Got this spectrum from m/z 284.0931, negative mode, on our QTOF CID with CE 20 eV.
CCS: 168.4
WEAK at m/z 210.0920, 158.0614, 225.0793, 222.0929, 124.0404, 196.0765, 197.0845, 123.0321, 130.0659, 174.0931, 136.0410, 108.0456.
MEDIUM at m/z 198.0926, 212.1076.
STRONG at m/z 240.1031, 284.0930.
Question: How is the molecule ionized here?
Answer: [M-H]-
Question: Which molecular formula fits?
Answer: C16H15NO4
Question: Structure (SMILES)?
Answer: Cc1occc1C(=O)N1Cc2ccccc2CC1C(=O)O
